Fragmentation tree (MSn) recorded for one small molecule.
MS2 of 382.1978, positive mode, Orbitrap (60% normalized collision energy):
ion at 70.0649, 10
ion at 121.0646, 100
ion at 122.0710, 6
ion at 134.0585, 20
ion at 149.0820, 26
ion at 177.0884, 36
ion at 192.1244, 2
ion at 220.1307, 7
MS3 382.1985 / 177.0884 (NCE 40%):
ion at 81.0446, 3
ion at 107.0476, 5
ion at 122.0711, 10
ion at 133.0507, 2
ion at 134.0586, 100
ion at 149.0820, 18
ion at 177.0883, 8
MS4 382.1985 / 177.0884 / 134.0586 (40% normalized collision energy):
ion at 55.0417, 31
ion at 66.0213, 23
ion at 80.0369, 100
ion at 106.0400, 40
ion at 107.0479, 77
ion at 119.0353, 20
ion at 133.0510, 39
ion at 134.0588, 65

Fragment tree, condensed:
C19H24N7O2+, minus C12H15NO2 gives C7H9N6+, minus CH3N2 gives C6H6N4+
ADDUCT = [M+H]+
FORMULA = C19H23N7O2
SMILES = COc1ccc(CCC(=O)N2CCN(c3ncnc4c3nnn4C)CC2)cc1
